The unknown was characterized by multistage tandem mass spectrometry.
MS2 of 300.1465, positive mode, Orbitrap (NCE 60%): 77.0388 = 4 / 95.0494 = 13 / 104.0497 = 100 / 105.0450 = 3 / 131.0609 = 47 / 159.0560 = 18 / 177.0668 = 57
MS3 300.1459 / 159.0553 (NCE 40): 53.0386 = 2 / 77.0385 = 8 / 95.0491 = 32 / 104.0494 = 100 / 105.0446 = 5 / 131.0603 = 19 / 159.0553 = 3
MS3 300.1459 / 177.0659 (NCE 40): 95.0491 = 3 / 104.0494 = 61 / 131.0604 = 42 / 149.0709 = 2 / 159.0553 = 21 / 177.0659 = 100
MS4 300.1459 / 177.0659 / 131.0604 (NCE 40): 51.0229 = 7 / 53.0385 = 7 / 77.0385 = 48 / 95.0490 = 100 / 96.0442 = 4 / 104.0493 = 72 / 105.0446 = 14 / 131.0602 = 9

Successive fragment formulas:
C15H18N5O2+, minus C6H11N3O gives C9H7N2O+
Question: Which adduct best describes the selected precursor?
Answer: [M+H]+
Question: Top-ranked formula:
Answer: C15H17N5O2
Question: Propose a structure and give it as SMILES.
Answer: CCc1noc(CN(C)C(=O)c2cc(C)cc3cn[nH]c23)n1
